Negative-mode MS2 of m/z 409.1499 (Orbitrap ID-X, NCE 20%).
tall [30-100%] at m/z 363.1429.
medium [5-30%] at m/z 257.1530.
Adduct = [M+HCOO]-
Neutral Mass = 364.1522
Formula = C19H24O7
Class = Lipids and lipid-like molecules > Prenol lipids > Diterpenoids
Smiles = C=C1CC23CC1CCC2C12OC(=O)C(C)(C(O)C(O)C1O)C2C3C(=O)O
Name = Gibberellin A79
